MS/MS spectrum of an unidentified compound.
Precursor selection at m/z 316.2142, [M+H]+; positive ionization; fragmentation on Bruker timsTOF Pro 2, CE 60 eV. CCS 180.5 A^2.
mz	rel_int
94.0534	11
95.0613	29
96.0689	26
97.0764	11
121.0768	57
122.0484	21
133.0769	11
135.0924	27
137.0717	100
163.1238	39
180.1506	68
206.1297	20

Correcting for [M+H]+, the parent compound comes out at 316.2142 - 1.0073 = 315.2069 Da.
The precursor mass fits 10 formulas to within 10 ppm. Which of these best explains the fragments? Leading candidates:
C14H26FN5O2 -0.4 ppm, 93%
C15H30N3O2P -2.0 ppm, 93%
C17H25N5O +3.2 ppm, 100%
C14H29N5OS -7.5 ppm, 93%
The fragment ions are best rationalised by C17H25N5O (delta +3.2 ppm, RDBE 8).
Key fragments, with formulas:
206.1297 C11H16N3O+, loss of C6H10N2
180.1506 C10H18N3+, loss of C7H8N2O
163.1238 C10H15N2+, loss of C7H11N3O
137.0717 C7H9N2O+, loss of C10H17N3
135.0924 C8H11N2+, loss of C9H15N3O
121.0768 C7H9N2+, loss of C10H17N3O
97.0764 C5H9N2+, loss of C12H17N3O
96.0689 C5H8N2+, loss of C12H18N3O
95.0613 C5H7N2+, loss of C12H19N3O
Putative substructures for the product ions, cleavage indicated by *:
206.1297 *C(=O)N1CCCC(Cc2nccn2C)C1
180.1506 *N1CCCC(Cc2nccn2C)C1
163.1238 *CCCC(C*)Cc1nccn1C
137.0717 *C(=O)c1cc(C(C)C)[nH]n1
Answer: 3-[(1-methyl-1H-imidazol-2-yl)methyl]-1-[5-(propan-2-yl)-1H-pyrazole-3-carbonyl]piperidine; C17H25N5O; CC(C)c1cc(C(=O)N2CCCC(Cc3nccn3C)C2)n[nH]1
